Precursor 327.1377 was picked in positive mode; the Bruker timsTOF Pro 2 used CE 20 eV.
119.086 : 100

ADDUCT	[M+H]+
CANDIDATE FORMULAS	C15H22N2O4S (+1.2 ppm), C16H18N6S (-2.9 ppm), C14H27ClO4S (-4.4 ppm), C12H21ClF2N4O2 (-5.2 ppm), C11H15F5N6 (+7.9 ppm); 53 CHNOPSFCl formulas within 10 ppm
FORMULA	C15H22N2O4S
SMILES	c1(CNS(=O)(=O)N2CCC(C(=O)O)CC2)cc(C)cc(C)c1
